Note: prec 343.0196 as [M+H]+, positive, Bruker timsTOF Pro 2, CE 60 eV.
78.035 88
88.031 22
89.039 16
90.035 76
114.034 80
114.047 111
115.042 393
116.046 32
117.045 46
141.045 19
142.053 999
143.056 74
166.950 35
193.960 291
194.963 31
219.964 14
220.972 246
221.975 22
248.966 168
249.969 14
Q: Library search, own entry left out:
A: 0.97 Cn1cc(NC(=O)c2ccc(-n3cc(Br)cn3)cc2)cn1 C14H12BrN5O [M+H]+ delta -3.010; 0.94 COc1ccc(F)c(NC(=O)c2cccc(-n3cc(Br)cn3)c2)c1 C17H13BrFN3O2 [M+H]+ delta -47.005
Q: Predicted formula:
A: C15H11BrN4O
Q: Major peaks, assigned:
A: 248.966 C10H6BrN2O+, 220.972 C9H6BrN2+, 142.053 C9H6N2+, 90.035 C6H4N+, 78.035 C5H4N+
Q: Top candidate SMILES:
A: O=C(Nc1ccccn1)c1ccc(-n2cc(Br)cn2)cc1
